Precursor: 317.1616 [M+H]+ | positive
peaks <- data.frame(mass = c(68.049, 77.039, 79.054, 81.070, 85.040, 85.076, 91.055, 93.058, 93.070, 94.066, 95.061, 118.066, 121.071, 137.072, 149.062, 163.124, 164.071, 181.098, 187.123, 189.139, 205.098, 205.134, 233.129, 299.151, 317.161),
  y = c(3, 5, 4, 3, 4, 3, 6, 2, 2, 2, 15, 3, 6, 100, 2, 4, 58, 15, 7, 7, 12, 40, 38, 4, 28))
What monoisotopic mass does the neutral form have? 316.1535. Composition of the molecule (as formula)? C16H20N4O3. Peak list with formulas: 233.129 C13H17N2O2+, 205.134 C12H17N2O+, 205.098 C11H13N2O2+, 187.123 C12H15N2+, 181.098 C9H13N2O2+, 164.071 C9H10NO2+, 137.072 C7H9N2O+, 95.061 C5H7N2+. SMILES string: Cc1nc(C2(NC(=O)c3noc4c3CCCCC4)CCC2)no1. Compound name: N-[1-(5-methyl-1,2,4-oxadiazol-3-yl)cyclobutyl]-4H,5H,6H,7H,8H-cyclohepta[d][1,2]oxazole-3-carboxamide. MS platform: Bruker timsTOF Pro 2. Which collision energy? 20/40/60 eV combined. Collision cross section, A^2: 177.3.
